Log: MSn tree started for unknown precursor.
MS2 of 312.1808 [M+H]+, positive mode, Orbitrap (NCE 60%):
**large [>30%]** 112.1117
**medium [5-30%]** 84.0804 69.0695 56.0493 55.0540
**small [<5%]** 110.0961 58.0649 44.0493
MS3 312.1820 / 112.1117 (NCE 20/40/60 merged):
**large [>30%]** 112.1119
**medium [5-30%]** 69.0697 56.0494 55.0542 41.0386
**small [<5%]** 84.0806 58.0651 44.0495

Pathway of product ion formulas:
C17H22N5O+, minus C10H8N4O gives C7H14N+
- What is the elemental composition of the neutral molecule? C17H21N5O
- Write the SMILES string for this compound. Cc1nc(-c2nn(CCN3CCCCC3)c3ccccc23)no1
- Substance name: 3-(5-METHYL-1,2,4-OXADIAZOL-3-YL)-1-[2-(PIPERIDIN-1-YL)ETHYL]-1H-INDAZOLE
